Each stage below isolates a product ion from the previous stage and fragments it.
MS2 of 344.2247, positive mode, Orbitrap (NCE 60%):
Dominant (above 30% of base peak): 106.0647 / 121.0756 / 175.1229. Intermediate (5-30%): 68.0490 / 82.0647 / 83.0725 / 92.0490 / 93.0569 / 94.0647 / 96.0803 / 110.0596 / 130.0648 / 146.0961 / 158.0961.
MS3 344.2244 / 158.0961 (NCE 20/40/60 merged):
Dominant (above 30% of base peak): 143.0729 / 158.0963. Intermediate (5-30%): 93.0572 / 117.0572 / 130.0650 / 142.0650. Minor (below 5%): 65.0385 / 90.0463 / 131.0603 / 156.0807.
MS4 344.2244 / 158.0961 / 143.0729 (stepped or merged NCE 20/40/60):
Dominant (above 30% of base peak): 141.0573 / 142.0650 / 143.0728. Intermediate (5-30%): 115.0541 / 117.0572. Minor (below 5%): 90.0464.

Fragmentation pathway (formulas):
C19H27FN5+, minus C8H15FN4 gives C11H12N+, minus CH3 gives C10H9N+
Which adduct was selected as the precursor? [M+H]+. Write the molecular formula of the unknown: C19H26FN5. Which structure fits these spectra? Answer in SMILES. CC(C)c1ncnc(N(C)C2CCCN(Cc3ccccn3)C2)c1F.
